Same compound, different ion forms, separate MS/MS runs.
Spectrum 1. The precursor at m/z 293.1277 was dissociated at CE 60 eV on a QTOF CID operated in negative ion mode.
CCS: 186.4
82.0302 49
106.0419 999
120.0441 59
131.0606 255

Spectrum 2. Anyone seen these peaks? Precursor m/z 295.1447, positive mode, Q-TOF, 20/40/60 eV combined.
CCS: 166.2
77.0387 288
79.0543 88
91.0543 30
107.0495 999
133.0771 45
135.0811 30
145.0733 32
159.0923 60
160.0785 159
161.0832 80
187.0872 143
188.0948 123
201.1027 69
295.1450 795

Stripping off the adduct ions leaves 294.1350 from 293.1277 as [M-H]-; 294.1374 from 295.1447 as [M+H]+.
1. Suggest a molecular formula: C18H18N2O2
2. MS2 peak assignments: from the [M-H]- precursor, 120.0441 C7H6NO-, 106.0419 C7H6O-, 82.0302 C4H4NO-
3. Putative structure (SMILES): Cc1coc(-c2cc(NCc3cccc(O)c3)ccc2C)n1
